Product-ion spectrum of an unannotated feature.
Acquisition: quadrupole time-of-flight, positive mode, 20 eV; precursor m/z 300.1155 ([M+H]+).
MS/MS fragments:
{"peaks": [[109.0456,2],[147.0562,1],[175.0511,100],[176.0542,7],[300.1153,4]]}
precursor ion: C16H15FN3O2+
fragments: 175.0511 C9H7N2O2+
formula: C16H14FN3O2
rdbe: 11
smiles: C(NC(=O)c1cn(C)nc1-c1ccoc1)c1cccc(F)c1
